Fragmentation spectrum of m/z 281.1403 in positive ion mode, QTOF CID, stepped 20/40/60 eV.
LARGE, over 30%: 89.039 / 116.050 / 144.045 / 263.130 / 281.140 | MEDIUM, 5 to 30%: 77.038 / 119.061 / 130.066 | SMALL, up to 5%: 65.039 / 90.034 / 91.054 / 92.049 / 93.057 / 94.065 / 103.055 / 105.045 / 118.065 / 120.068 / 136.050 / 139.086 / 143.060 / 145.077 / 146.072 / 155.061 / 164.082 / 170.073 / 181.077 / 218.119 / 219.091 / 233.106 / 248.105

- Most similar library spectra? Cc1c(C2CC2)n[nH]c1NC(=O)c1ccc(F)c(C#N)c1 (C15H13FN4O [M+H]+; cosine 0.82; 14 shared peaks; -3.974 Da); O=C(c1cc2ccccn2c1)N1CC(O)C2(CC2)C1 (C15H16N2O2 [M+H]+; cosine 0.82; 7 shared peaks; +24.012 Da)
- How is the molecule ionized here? [M+H]+
- What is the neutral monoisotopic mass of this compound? 280.1324
- Formulas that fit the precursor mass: C8H18ClFN8 (+1.2 ppm), C16H16N4O (+2.2 ppm), C12H21FO6 (+2.9 ppm); 19 CHNOPSFCl formulas within 10 ppm
- Formula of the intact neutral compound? C16H16N4O
- Can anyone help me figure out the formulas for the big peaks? 263.130 C16H15N4+, 144.045 C9H6NO+, 119.061 C7H7N2+, 116.050 C8H6N+, 89.039 C7H5+
- From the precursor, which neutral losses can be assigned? H2O (water) to 263.130
- Identified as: 3-cyano-N-(3-cyclopropyl-4-methyl-1H-pyrazol-5-yl)-4-methylbenzamide
- In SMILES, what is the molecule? n1[nH]c(NC(=O)c2ccc(C)c(C#N)c2)c(C)c1C1CC1
